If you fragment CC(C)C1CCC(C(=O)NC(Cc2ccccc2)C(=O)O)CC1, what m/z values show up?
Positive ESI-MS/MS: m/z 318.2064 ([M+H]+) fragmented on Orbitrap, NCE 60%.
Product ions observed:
30-100% | 69.0695 [C5H9+], 120.0804 [C8H10N+]
5-30% | 55.0539 [C4H7+], 83.0851 [C6H11+], 57.0696 [C4H9+], 41.0384 [C3H5+], 84.0804 [C5H10N+], 56.0492 [C3H6N+], 103.0539 [C8H7+]
0-5% | 43.0540 [C3H7+], 67.0539 [C5H7+]
